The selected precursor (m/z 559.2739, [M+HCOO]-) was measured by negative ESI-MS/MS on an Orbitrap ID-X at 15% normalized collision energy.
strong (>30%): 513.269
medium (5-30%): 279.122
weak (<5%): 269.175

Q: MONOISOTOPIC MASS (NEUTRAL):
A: 514.2778
Q: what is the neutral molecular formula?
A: C26H42O10
Q: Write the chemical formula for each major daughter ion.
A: 513.269 C26H41O10-; 279.122 C15H19O5-; 269.175 C15H25O4-
Q: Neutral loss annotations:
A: CH2O2 (formic acid from the adduct) to 513.269
Q: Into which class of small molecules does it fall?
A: Fatty acyl glycosides
Q: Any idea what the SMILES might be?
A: CC1(CCOC2OC(CO)C(O)C(O)C2O)CCC23OC2(C1)C(O)CC1C(C)(C(=O)O)CCCC13C
